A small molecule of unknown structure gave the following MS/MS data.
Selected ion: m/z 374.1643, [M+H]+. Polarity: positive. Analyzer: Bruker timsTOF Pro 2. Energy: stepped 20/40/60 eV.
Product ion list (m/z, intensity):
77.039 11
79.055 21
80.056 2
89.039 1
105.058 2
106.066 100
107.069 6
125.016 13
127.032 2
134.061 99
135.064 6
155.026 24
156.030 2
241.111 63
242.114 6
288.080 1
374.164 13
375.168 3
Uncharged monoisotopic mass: 373.1557. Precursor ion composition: C20H25ClN3O2+. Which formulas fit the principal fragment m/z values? 241.111 C12H18ClN2O+; 155.026 C8H8ClO+; 134.061 C8H8NO+; 106.066 C7H8N+; 79.055 C6H7+. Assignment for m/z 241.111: C12H18ClN2O+. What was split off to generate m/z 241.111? C8H7NO. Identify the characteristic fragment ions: 125.016 = chlorobenzyl, 77.039 = phenyl. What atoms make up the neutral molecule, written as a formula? C20H24ClN3O2. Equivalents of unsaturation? 10. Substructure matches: amide; methoxy; tertiary amine; benzene ring; piperazine; aryl chloride. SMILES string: COc1ccc(Cl)cc1CN1CCN(C(=O)c2cc[nH]c2C2CC2)CC1.
